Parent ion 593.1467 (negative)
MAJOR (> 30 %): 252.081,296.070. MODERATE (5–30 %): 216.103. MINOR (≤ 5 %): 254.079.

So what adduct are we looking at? [2M-H]-
Proposed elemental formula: C14H16ClNO4
Q: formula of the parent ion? C28H31Cl2N2O8-
Translate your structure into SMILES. COC1(CC(=O)Nc2ccc(Cl)c(C(=O)O)c2)CCC1
Identified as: 2-chloro-5-[2-(1-methoxycyclobutyl)acetamido]benzoic acid
Which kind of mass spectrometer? Bruker timsTOF Pro 2
CE: 40 eV
Collision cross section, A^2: 236.8
